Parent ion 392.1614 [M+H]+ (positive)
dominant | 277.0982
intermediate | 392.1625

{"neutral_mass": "391.1532", "candidate_formulas": "C22H21N3O4 (+2.3 ppm), C14H26Cl2F3N5 (+6.1 ppm), C20H21N7S (-9.7 ppm), C14H22FN5O7 (+9.7 ppm); 111 CHNOPSFCl formulas within 10 ppm", "formula": "C22H21N3O4", "precursor_ion": "C22H22N3O4+", "fragments": "277.0982 C17H13N2O2+", "smiles": "COc1cccc(-c2nn(-c3ccccc3)cc2C(=O)N2CCC(C(=O)O)C2)c1", "instrument": "Bruker timsTOF Pro 2", "collision_energy": "20 eV", "ccs": "199.2"}
